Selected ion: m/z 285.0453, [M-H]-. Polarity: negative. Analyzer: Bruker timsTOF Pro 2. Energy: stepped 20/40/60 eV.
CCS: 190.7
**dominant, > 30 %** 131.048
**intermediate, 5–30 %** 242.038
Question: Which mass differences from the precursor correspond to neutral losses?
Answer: CHNO (isocyanic acid) to 242.038
Question: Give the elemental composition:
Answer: C13H10N4O2S
Question: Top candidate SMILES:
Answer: NC(=O)Nc1ccc(-c2noc(-c3ccsc3)n2)cc1
